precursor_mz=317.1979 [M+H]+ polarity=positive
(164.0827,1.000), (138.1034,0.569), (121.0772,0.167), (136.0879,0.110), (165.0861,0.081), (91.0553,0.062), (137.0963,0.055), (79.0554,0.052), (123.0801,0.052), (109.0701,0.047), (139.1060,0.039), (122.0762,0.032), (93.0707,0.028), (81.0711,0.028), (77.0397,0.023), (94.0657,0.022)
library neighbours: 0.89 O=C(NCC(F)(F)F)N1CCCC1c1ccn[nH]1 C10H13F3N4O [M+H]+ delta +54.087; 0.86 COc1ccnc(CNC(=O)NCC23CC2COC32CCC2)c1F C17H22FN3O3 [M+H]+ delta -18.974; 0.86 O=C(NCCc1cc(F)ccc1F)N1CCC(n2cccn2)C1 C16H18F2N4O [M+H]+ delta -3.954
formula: C17H24N4O2
groups: urea, pyridine
smiles: CN(C)c1ccc(NC(=O)NC2C3CCOC3C23CCC3)nc1
instrument: Bruker timsTOF Pro 2
collision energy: 40 eV
ccs: 177.9
